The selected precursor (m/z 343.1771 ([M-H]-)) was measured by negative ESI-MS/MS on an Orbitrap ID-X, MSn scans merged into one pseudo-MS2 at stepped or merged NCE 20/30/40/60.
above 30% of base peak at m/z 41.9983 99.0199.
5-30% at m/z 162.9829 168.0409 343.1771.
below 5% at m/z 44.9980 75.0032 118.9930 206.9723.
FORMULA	C18H24N4O3
FRAGMENTS	168.0409 C6H6N3O3-; 99.0199 C3H3N2O2-; 41.9983 CNO-
SMILES	O=C(NCCN1C(=O)CNC1=O)N1CCC(Cc2ccccc2)CC1
